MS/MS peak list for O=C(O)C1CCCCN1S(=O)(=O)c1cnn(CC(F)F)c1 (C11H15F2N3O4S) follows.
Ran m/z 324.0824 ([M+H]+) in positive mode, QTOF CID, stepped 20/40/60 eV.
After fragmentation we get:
over 30%:
195.0039 / 278.0769 / 324.0827
5 to 30%:
65.0201 / 81.0447 / 84.0809 / 92.0307 / 132.0493 / 133.0570 / 164.0380 / 280.0751
up to 5%:
82.0652 / 128.0708 / 147.0367 / 167.9927 / 196.9997
CCS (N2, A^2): 168.1
